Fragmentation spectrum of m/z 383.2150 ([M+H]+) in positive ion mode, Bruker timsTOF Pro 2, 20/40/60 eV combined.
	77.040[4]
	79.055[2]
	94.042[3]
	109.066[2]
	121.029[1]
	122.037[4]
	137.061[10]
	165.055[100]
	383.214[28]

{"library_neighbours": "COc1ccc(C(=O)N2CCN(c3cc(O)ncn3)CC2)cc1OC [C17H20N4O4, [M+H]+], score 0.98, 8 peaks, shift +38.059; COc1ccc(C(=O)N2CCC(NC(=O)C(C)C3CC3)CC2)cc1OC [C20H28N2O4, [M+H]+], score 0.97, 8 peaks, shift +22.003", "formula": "C20H28F2N2O3", "precursor_ion": "C20H29F2N2O3+", "fragments": "165.055 C9H9O3+", "smiles": "COc1ccc(C(=O)N2CCC(NC(C)C3CC(F)(F)C3)CC2)cc1OC"}
